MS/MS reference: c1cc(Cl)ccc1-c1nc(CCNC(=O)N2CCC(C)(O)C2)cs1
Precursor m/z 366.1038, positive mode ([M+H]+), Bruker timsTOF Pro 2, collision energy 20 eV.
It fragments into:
30-100%: 102.0915 [C5H12NO+] 265.0204 [C12H10ClN2OS+]. 5-30%: 84.0810 [C5H10N+] 366.1048 [C17H21ClN3O2S+].
